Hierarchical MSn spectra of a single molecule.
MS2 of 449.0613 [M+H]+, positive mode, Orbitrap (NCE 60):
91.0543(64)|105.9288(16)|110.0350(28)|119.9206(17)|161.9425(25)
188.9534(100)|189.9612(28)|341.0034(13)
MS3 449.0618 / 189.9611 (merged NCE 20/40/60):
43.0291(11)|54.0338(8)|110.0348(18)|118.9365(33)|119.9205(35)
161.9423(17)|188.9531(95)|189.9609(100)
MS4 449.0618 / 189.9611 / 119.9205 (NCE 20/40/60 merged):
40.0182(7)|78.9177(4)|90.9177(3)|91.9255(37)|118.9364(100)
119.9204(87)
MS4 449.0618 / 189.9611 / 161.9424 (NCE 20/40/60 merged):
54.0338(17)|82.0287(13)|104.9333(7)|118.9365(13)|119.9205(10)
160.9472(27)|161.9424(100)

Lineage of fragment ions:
C22H18BrN4O2+, minus C18H13NO gives C4H5BrN3O+, minus CH2N gives C3H3BrN2O+
Formula	C22H17BrN4O2
Smiles	O=c1[nH]ncc(NN=Cc2c(OCc3ccccc3)ccc3ccccc23)c1Br
